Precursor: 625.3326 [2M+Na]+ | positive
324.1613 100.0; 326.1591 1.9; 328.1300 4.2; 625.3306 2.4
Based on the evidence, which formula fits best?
C15H27NO3S
Any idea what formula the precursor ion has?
C30H54N2NaO6S2+
MS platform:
Bruker timsTOF Pro 2
Which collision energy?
20 eV
Collision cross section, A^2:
243.2
